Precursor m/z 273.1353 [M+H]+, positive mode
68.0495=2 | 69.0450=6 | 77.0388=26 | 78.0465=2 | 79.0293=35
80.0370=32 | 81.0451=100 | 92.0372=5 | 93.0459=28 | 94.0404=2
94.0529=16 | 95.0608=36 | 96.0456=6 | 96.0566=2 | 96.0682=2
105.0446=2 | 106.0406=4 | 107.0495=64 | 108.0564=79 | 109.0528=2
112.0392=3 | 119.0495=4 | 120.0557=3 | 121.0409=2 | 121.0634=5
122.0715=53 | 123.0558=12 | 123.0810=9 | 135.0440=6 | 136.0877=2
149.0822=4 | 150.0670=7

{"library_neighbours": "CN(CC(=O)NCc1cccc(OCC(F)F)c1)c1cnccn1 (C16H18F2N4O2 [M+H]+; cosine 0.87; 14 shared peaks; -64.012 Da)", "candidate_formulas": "C6H18ClFN8O (+1.5 ppm), C11H17FN4O3 (-1.6 ppm), C14H16N4O2 (+2.6 ppm); 20 CHNOPSFCl formulas within 10 ppm", "formula": "C14H16N4O2", "precursor_ion": "C14H17N4O2+", "fragments": "108.0564 C5H6N3+, 107.0495 C7H7O+, 81.0451 C4H5N2+", "diagnostic_ions": "77.0388 = phenyl", "rdbe": "9", "smiles": "CN(CC(=O)NCc1cccc(O)c1)c1cnccn1", "instrument": "Bruker timsTOF Pro 2", "collision_energy": "60 eV"}
